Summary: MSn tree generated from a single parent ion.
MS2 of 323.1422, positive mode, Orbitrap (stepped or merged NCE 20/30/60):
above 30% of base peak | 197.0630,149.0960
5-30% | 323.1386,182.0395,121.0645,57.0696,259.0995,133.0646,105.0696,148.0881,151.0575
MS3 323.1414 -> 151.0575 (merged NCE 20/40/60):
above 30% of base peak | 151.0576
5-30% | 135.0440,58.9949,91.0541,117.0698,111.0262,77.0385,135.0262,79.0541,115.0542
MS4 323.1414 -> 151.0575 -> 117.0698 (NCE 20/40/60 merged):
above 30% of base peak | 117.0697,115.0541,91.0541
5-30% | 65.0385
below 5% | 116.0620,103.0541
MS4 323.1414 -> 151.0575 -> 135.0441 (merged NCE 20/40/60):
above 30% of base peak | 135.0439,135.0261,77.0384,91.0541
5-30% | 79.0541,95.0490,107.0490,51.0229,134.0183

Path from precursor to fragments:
C16H23N2O3S+ -(C7H12N2O3)-> C9H11S+ -(H2S)-> C9H9+
Question: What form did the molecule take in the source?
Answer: [M+H]+
Question: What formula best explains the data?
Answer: C16H22N2O3S
Question: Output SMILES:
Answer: CCOc1ccc(C(C)(C)C)cc1S(=O)(=O)n1ccc(C)n1
